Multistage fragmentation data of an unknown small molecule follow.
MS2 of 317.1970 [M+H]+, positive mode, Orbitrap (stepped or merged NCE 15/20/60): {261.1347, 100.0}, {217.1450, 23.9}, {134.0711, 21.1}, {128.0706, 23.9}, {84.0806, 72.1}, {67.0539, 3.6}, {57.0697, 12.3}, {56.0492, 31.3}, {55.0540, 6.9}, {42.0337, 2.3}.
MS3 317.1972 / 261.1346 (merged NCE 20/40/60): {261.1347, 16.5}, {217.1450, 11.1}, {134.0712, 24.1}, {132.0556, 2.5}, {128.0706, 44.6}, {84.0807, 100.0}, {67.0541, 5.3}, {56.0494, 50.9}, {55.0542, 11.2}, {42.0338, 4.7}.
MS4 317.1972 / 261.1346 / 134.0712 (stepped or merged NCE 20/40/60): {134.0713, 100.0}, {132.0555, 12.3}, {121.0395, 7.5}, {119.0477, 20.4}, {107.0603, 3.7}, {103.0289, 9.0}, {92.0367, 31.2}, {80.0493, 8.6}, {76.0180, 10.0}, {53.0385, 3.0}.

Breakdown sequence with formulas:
C17H25N4O2+, minus C4H8 gives C13H17N4O2+, minus C6H9NO2 gives C7H8N3+
{"formula": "C17H24N4O2", "smiles": "CN(c1cc(C#N)ccn1)C1CCN(C(=O)OC(C)(C)C)CC1"}
